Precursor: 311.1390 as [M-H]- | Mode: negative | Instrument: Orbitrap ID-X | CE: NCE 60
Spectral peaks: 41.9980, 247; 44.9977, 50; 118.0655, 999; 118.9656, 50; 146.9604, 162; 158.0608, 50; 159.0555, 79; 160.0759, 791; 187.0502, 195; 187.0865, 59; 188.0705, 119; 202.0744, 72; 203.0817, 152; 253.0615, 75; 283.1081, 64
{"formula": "C18H20N2O3", "groups": "amide, benzene ring, furan", "smiles": "CC(=O)Nc1ccc(C2(C(=O)NCc3ccco3)CCC2)cc1", "name": "1-(4-ACETAMIDOPHENYL)-N-[(FURAN-2-YL)METHYL]CYCLOBUTANE-1-CARBOXAMIDE"}
